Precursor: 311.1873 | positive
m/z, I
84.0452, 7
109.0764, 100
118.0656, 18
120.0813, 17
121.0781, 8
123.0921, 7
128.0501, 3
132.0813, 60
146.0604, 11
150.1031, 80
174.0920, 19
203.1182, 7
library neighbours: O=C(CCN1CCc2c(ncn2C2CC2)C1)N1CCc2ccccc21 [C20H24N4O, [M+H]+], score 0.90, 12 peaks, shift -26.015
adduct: [M+H]+
neutral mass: 310.1794
candidate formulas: C18H22N4O (+2.1 ppm), C15H28F2O2S (+7.1 ppm), C14H28ClFN2O2 (-7.4 ppm), C15H26N4OS (-8.7 ppm); 24 CHNOPSFCl formulas within 10 ppm
formula: C18H22N4O
rdbe: 10
smiles: Cn1cnc2c1CCN(CCC(=O)N1CCc3ccccc31)C2
name: 1-(2,3-dihydro-1H-indol-1-yl)-3-{1-methyl-1H,4H,5H,6H,7H-imidazo[4,5-c]pyridin-5-yl}propan-1-one
instrument: Bruker timsTOF Pro 2
collision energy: 40 eV
ccs: 179.8
